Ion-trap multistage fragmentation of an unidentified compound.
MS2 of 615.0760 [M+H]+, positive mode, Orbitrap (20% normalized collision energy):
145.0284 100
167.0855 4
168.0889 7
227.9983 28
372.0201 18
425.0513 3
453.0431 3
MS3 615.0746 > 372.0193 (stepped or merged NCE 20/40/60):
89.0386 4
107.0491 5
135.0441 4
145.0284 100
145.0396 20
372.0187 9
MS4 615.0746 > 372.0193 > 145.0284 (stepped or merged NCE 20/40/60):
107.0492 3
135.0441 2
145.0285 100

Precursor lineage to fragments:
C29H25Cl2N2O7S+ -(C10H13NO4S)-> C19H12Cl2NO3+ -(C10H7Cl2NO)-> C9H5O2+
formula: C29H24Cl2N2O7S
smiles: CS(=O)(=O)c1cccc(CC(NC(=O)c2c(Cl)cc3c(c2Cl)CCN(C(=O)c2ccc4ccoc4c2)C3)C(=O)O)c1
name: Lifitegrast
